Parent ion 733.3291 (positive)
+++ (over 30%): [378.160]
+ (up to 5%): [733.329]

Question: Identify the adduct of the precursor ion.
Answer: [2M+Na]+
Question: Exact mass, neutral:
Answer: 355.1696
Question: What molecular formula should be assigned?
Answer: C20H22FN3O2
Question: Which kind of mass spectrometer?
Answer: Bruker timsTOF Pro 2
Question: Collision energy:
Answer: 20 eV
Question: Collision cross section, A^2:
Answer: 266.8
